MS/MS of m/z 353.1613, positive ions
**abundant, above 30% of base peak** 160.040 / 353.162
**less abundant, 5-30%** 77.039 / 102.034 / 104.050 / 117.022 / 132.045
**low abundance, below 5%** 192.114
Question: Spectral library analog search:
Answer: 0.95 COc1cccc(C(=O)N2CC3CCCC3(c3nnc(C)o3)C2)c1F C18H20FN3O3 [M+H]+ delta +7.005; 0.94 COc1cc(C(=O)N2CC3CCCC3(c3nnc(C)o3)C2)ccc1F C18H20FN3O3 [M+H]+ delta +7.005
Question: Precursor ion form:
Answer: [M+H]+
Question: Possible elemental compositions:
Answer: C19H20N4O3 (+1.4 ppm), C16H21FN4O4 (-1.9 ppm), C15H24F3N2O2P (+3.6 ppm), C17H19F3N4O (+8.3 ppm), C16H21F5N2O (-9.6 ppm); 59 CHNOPSFCl formulas within 10 ppm
Question: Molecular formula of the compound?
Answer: C19H20N4O3
Question: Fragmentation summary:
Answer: 192.114 C10H14N3O+, 160.040 C9H6NO2+, 132.045 C8H6NO+, 104.050 C7H6N+, 102.034 C7H4N+, 77.039 C6H5+
Question: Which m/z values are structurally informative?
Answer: 77.039 = phenyl
Question: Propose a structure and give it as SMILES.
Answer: COc1cc(C(=O)N2CC3CCCC3(c3nnc(C)o3)C2)ccc1C#N
Question: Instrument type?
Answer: Bruker timsTOF Pro 2
Question: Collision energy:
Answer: stepped 20/40/60 eV
Question: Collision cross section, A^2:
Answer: 189.1
